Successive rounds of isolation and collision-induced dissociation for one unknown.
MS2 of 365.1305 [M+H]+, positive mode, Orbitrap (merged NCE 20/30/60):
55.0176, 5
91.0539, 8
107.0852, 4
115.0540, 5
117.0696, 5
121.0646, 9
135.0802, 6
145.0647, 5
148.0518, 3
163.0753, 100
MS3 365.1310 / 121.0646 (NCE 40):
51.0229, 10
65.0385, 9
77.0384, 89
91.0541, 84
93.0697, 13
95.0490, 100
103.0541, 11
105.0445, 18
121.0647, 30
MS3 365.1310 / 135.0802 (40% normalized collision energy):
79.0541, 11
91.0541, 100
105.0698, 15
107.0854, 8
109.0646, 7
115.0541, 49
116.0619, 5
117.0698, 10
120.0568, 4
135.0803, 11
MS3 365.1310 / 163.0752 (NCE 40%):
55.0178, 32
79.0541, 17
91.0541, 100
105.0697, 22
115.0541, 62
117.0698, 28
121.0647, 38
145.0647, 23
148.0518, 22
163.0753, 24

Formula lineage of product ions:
C18H19F2N2O4+, minus C10H10F2N2O3 gives C8H9O+
C18H19F2N2O4+, minus C9H8F2N2O3 gives C9H11O+
C18H19F2N2O4+, minus C8H8F2N2O2 gives C10H11O2+
- Which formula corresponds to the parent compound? C18H18F2N2O4
- What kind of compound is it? Phenylacetamides
- Structure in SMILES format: CCc1c(C(=O)NNC(=O)C(O)c2cc(F)cc(F)c2)ccc(O)c1C
